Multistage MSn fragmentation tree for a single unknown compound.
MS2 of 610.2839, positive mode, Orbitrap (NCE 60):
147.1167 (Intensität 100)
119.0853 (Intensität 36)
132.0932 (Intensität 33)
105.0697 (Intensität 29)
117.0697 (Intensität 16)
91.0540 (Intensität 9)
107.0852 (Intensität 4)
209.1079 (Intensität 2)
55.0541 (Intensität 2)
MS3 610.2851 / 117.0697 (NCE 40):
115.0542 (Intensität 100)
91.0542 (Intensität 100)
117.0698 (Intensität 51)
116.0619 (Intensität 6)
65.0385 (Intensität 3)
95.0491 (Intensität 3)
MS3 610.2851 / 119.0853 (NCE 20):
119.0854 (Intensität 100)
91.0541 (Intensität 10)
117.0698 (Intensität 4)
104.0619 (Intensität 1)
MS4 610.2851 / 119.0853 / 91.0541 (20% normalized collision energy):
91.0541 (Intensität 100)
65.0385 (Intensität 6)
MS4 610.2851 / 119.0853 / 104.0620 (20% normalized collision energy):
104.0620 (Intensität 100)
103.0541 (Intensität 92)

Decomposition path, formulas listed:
C35H40N5O3S+, minus C26H31N5O3S gives C9H9+
C35H40N5O3S+, minus C26H29N5O3S gives C9H11+, minus C2H4 gives C7H7+
C35H40N5O3S+, minus C26H29N5O3S gives C9H11+, minus CH3 gives C8H8+
Question: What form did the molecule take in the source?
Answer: [M+H]+
Question: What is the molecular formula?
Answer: C35H39N5O3S
Question: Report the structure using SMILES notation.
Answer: CCn1c(CCCc2ccc(-c3ccc(NS(=O)(=O)c4ccccc4)cn3)cc2)nn(Cc2ccc(C(C)(C)C)cc2)c1=O
